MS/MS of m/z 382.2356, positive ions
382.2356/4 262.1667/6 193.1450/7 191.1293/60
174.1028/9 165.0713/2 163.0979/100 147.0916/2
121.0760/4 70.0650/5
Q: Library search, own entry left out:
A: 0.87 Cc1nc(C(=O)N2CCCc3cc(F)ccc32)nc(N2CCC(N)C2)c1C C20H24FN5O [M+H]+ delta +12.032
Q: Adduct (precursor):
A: [M+H]+
Q: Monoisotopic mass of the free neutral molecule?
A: 381.2277
Q: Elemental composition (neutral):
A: C20H27N7O
Q: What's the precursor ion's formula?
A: C20H28N7O+
Q: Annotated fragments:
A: 191.1293 C10H15N4+, 174.1028 C10H12N3+, 163.0979 C8H11N4+
Q: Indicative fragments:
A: 70.0650 = pyrrolinium (proline/pyrrolidine immonium)
Q: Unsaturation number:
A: 11
Q: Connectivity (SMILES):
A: Cc1nc(C(=O)N2CCn3nc(C4CC4)cc3C2)nc(N2CCC(N)C2)c1C
Q: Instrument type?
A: Orbitrap ID-X
Q: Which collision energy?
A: NCE 45
